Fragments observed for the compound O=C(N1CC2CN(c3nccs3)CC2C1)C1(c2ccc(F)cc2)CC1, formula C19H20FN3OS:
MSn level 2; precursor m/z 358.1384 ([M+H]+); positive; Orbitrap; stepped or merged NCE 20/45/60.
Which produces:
- ABUNDANT (> 30 %): 135.0605 [C9H8F+] 358.1380 [C19H21FN3OS+]
- LESS ABUNDANT (5–30 %): 115.0540 [C9H7+] 133.0446 [C9H6F+]
- LOW ABUNDANCE (≤ 5 %): 109.0446 [C7H6F+] 163.0554 [C10H8FO+]
